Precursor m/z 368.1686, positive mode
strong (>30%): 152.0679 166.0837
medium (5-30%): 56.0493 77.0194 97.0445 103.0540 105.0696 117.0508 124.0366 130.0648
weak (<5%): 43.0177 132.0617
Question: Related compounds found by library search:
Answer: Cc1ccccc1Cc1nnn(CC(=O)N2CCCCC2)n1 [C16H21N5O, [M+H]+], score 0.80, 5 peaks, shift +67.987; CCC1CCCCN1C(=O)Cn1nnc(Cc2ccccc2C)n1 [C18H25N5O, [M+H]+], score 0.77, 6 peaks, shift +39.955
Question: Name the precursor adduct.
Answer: [M+H]+
Question: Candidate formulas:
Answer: C17H20F3N5O (-1.8 ppm), C22H25NO2S (+2.0 ppm), C12H26FN7OS2 (-3.0 ppm), C18H25NO7 (-4.8 ppm); 30 CHNOPSFCl formulas within 5 ppm
Question: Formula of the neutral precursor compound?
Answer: C17H20F3N5O
Question: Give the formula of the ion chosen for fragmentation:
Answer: C17H21F3N5O+
Question: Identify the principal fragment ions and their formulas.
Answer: 166.0837 C7H11F3N+, 152.0679 C6H9F3N+, 105.0696 C8H9+
Question: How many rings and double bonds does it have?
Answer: 9
Question: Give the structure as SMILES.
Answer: Cc1ccc(Cc2nnn(CC(=O)N3CCCC(C(F)(F)F)C3)n2)cc1
Question: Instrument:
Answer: Orbitrap ID-X
Question: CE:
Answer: NCE 60%
